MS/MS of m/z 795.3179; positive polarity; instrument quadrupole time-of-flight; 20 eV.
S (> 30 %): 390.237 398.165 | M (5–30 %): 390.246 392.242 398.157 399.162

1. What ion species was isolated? [2M+H]+
2. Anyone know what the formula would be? C20H20FN5O3
